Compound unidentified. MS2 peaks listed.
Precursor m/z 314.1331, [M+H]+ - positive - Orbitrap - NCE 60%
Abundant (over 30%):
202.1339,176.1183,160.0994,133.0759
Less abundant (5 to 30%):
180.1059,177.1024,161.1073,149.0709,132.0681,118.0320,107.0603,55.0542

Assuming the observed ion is [M+H]+, M is 314.1331 - 1.0073 = 313.1258 Da.
Filtering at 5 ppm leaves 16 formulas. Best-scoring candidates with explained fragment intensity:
C14H20FN3O2S -0.6 ppm, 100%
C12H14F3N7 -1.5 ppm, 90%
C9H21ClFN7S +2.1 ppm, 71%
C17H19N3OS +3.0 ppm, 94%
C13H19N3O6 -5.0 ppm, 91%
Of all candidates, C14H20FN3O2S explains the product ions best (-0.6 ppm, RDBE 6).
Assign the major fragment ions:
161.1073 C10H13N2+, loss of C4H8FNO2S
160.0994 C10H12N2+, loss of C4H9FNO2S
133.0759 C8H9N2+, loss of C6H12FNO2S
132.0681 C8H8N2+, loss of C6H13FNO2S
118.0320 C4H8NOS+, loss of C10H13FN2O
107.0603 C6H7N2+, loss of C8H14FNO2S
55.0542 C4H7+, loss of C10H14FN3O2S
Likely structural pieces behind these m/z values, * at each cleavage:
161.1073 *c1ccnc(N2CCCC(*)C2)c1
160.0994 *c1ccnc(N2CCCC(*)C2)c1
55.0542 *CCCC*
It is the C14H20FN3O2S compound drawn as O=S(=O)(c1ccnc(N2CCCC(F)C2)c1)N1CCCC1.
Other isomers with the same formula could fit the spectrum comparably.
